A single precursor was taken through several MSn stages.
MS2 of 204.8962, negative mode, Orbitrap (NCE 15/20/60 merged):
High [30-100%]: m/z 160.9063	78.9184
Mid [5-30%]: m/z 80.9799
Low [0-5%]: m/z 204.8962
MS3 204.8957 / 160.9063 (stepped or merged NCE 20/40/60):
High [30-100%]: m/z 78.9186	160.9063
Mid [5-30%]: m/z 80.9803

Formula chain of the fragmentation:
C5H2BrO2S-, minus CO2 gives C4H2BrS-
1. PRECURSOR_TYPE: [M-H]-
2. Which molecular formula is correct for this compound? C5H3BrO2S
3. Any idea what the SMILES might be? OC(=O)c1ccc(Br)s1
